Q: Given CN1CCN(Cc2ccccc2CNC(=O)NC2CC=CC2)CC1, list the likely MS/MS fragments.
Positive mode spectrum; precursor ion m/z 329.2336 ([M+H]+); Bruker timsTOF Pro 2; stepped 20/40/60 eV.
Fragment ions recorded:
Intense [> 30 %]	246.162 [C14H20N3O+], 329.237 [C19H29N4O+]
Moderate [5–30 %]	93.070 [C7H9+], 118.068, 120.080 [C8H10N+], 146.059 [C9H8NO+]
CCS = 178.9
